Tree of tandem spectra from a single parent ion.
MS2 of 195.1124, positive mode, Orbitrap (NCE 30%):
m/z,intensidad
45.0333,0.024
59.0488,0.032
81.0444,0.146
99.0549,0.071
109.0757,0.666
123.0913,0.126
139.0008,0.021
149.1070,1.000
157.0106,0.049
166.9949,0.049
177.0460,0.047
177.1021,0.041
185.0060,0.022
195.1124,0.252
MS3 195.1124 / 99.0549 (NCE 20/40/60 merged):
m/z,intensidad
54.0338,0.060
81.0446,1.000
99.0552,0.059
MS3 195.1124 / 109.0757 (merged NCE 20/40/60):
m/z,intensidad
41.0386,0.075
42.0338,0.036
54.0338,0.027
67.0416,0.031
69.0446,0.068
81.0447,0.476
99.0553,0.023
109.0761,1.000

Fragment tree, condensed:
C10H15N2O2+, minus C6H8O gives C4H7N2O+
C10H15N2O2+, minus C4H6O2 gives C6H9N2+
Adduct: [M+H]+
Formula: C10H14N2O2
Smiles: O=C(O)c1cc(C2CCCCC2)[nH]n1
